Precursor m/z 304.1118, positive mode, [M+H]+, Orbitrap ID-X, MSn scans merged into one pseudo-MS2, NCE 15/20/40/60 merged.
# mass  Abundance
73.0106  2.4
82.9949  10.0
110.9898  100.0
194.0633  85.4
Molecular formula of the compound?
C15H17N3O2S
Fragmentation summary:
194.0633 C10H12NOS+, 110.9898 C5H3OS+, 82.9949 C4H3S+
Predicted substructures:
amide, piperidine, thiophene
Write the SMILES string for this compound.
Cc1ccc(OC2CCCN(C(=O)c3ccsc3)C2)nn1
